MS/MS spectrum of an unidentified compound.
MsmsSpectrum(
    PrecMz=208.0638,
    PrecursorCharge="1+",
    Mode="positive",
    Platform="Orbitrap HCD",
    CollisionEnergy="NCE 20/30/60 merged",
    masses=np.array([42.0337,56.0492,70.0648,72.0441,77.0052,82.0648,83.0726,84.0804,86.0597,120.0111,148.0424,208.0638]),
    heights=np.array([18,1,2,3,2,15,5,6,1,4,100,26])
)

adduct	[M+H]+
formula	C7H13NO4S
rdbe	2
smiles	C(C(=O)O)C1CS(=O)(=O)CCN1C
